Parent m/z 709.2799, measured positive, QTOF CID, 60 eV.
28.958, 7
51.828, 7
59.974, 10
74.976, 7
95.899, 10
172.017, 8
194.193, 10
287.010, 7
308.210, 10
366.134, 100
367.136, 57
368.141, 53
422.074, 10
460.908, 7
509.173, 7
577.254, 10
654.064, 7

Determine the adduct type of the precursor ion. [2M+Na]+. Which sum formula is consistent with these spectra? C19H22ClN3O. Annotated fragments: 366.134 C19H22ClN3NaO+. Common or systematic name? 1-[2-(3-chlorophenyl)cyclopropanecarbonyl]-3-(5-methyl-1H-pyrazol-3-yl)piperidine. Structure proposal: Cc1cc(C2CCCN(C(=O)C3CC3c3cccc(Cl)c3)C2)n[nH]1.
